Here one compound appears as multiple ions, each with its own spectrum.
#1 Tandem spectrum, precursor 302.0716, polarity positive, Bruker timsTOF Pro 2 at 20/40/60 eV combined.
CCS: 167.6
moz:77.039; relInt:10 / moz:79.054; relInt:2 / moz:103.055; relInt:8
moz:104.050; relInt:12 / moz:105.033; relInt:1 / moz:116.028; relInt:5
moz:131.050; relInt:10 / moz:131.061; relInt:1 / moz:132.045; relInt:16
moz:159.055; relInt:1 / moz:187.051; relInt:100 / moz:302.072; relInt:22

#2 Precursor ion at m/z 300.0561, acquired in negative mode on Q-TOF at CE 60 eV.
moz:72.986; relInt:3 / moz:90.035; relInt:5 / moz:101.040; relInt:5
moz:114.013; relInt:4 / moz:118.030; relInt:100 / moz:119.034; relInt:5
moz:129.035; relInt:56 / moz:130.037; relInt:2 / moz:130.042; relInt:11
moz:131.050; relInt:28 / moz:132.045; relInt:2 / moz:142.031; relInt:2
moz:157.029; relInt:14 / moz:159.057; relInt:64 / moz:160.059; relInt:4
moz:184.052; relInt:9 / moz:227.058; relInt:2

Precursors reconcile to 301.0643 from 302.0716 as [M+H]+, 301.0634 from 300.0561 as [M-H]-.
{"formula": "C13H11N5O2S", "fragments": "from the [M+H]+ precursor, 187.051 C10H7N2O2+, 116.028 C3H6N3S+, 77.039 C6H5+", "smiles": "Cc1nnc(NC(=O)c2cc(-c3ccccc3O)n[nH]2)s1"}
